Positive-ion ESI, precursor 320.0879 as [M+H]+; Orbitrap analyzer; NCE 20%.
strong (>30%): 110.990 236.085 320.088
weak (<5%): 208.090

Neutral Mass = 319.0813
Precursor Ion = C15H18N3OS2+
Formula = C15H17N3OS2
Smiles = O=C(c1cccs1)N1CCC(c2nnc(C3CC3)s2)CC1
